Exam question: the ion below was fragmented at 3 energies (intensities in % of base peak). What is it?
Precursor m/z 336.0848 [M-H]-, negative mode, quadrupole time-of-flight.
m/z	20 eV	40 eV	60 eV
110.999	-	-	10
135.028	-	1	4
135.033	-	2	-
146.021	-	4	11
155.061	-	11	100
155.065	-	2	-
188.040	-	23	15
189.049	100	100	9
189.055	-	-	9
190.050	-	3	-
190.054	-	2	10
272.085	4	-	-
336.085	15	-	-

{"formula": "C15H19N3O2S2", "smiles": "Cc1ccccc1-c1cnc(NC(=O)NC(C)CS(C)=O)s1"}
